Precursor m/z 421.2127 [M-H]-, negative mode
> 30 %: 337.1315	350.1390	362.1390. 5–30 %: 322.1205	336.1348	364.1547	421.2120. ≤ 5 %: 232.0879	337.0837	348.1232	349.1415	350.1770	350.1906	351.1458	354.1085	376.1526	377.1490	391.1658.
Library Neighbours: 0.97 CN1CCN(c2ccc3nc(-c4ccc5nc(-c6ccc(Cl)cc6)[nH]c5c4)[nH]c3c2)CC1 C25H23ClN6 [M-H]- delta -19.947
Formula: C26H26N6
Fragments: 362.1390 C23H16N5-; 350.1390 C22H16N5-; 337.1315 C21H15N5-
Smiles: Cc1ccc(-c2nc3ccc(-c4nc5ccc(N6CCN(C)CC6)cc5[nH]4)cc3[nH]2)cc1
Instrument: Orbitrap ID-X
Collision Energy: NCE 60
